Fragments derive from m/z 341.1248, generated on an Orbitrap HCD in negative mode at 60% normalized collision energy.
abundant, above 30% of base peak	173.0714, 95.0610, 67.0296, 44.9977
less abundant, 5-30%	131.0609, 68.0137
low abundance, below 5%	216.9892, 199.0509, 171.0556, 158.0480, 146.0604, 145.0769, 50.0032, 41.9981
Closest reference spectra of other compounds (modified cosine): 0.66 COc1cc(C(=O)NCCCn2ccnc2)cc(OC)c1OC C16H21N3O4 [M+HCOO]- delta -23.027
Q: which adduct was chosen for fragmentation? [M+HCOO]-
Molecular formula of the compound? C16H16N4O2
Elemental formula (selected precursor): C17H17N4O4-
Anyone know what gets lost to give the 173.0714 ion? C7H8N2O3
Moieties: amide, benzene ring, pyrazole
What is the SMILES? CCn1cc(C(=O)Nc2cc(-c3ncco3)ccc2C)cn1
